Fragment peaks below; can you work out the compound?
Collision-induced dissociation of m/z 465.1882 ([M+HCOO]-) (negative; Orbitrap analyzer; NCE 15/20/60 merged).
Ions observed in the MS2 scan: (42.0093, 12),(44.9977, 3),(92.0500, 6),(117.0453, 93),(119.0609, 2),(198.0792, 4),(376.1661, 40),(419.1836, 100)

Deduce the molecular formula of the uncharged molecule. C22H24N6O3
Structure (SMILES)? COc1ccc(C2C(C(=O)NCc3nnnn3-c3ccccc3)CCC(=O)N2C)cc1
